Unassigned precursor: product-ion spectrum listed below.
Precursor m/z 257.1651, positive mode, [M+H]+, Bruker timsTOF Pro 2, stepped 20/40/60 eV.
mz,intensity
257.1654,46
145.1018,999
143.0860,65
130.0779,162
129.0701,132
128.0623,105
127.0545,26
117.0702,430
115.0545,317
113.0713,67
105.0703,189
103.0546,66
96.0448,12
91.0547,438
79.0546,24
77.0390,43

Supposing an [M+H]+ ion, M works out to 257.1651 - 1.0073 = 256.1578 Da.
Neutral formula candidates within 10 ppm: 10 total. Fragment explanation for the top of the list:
C16H20N2O +1.0 ppm, 100%
C6H18F2N8O +2.6 ppm, 74%
C6H21FN8S -6.1 ppm, 69%
C9H17FN8 +7.0 ppm, 87%
Of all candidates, C16H20N2O explains the product ions best (+1.0 ppm, RDBE 8).
Explaining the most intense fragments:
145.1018 C11H13+, loss of C5H8N2O
130.0779 C10H10+, loss of C6H11N2O
129.0701 C10H9+, loss of C6H12N2O
128.0623 C10H8+, loss of C6H13N2O
117.0702 C9H9+, loss of C7H12N2O
115.0545 C9H7+, loss of C7H14N2O
113.0713 C5H9N2O+, loss of C11H12
105.0703 C8H9+, loss of C8H12N2O
91.0547 C7H7+, loss of C9H14N2O
Explained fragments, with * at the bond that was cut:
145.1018 *C1CC(C)(c2ccccc2)C1
130.0779 *C1CC(*)(c2ccccc2)C1
129.0701 *C1CC(*)(c2ccccc2)C1
128.0623 *C1CC(*)(c2ccccc2)C1
The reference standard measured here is 3-methyl-N-[(3-methyl-1,2-oxazol-5-yl)methyl]-3-phenylcyclobutan-1-amine, C16H20N2O, Cc1cc(CNC2CC(C)(c3ccccc3)C2)on1.
